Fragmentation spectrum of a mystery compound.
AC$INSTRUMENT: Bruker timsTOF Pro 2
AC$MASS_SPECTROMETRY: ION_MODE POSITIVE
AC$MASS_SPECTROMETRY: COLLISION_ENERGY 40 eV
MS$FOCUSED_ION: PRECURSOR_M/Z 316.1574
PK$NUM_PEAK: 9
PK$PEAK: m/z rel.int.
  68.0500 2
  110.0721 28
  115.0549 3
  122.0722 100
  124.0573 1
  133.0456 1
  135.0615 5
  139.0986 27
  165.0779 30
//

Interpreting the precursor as [M+H]+ gives M = 316.1574 - 1.0073, i.e. 315.1501 Da.
Mass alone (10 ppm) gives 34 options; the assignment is C16H18FN5O, error +1.9 ppm, RDBE 10.
Interpreting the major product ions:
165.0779 C7H9N4O+, loss of C9H10FN
135.0615 C9H8F+, loss of C7H11N5O
Conclusion: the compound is O=C(NCc1nnc2n1CCC2)NC1(c2ccccc2F)CC1, formula C16H18FN5O.
